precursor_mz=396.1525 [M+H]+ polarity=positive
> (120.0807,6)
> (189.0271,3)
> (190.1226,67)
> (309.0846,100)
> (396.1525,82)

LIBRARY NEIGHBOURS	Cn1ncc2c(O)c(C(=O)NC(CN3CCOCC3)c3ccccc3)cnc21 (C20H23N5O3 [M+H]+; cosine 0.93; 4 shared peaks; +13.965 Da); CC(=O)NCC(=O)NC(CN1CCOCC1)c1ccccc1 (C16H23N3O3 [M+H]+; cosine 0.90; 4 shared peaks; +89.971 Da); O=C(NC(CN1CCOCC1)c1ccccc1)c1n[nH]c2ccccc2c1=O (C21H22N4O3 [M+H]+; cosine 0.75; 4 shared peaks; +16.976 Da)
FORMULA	C19H20F3N3O3
FRAGMENTS	309.0846 C15H12F3N2O2+; 190.1226 C12H16NO+; 120.0807 C8H10N+
SMILES	O=C(NC(CN1CCOCC1)c1ccccc1)c1cc(C(F)(F)F)c[nH]c1=O
INSTRUMENT	Orbitrap ID-X
COLLISION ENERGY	20% (normalized)
